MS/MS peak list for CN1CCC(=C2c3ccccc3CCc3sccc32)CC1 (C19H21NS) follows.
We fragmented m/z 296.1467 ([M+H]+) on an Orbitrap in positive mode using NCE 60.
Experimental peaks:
strong (>30%): 96.0805
medium (5-30%): 58.0649 82.0649 44.0494 97.0883 97.0104 94.0649 199.0577 165.0699 70.0649 98.0962 115.0540 68.0492
weak (<5%): 129.0697 81.0570 141.0697
